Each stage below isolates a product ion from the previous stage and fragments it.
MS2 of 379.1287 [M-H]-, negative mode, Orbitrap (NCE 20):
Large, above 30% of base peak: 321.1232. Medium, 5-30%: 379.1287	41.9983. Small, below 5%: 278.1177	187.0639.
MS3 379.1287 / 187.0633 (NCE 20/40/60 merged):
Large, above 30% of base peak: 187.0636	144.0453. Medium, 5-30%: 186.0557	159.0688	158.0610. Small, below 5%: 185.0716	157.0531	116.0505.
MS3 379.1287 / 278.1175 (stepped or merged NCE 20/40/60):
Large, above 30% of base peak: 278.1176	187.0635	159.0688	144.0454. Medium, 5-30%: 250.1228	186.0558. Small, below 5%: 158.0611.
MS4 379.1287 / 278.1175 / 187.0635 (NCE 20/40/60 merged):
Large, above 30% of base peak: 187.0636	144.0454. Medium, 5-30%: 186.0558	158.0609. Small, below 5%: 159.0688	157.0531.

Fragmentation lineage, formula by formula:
C21H19N2O5-, minus C10H10NO3 gives C11H9NO2-
C21H19N2O5-, minus C3H3NO3 gives C18H16NO2-, minus C7H7 gives C11H9NO2-
Deduce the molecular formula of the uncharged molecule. C21H20N2O5. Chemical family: Phenoxyacetic acid derivatives. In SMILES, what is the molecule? CCc1c(C(=O)C(N)=O)c2c(OCC(=O)O)cccc2n1Cc1ccccc1. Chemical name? Varespladib.
